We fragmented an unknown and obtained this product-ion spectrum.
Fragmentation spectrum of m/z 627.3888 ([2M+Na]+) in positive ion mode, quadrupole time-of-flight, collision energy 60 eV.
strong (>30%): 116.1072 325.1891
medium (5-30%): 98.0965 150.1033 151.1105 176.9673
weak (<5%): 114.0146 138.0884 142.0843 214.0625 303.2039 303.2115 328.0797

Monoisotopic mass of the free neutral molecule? 302.1994. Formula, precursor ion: C36H52N4NaO4+. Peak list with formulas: 325.1891 C18H26N2NaO2+, 116.1072 C6H14NO+, 98.0965 C6H12N+. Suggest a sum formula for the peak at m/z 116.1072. C6H14NO+. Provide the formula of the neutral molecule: C18H26N2O2. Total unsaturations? 7. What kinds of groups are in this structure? alcohol, urea, benzene ring, piperidine. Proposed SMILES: O=C(NC1CCC(c2ccccc2)C1)N1CCCC(CO)C1.
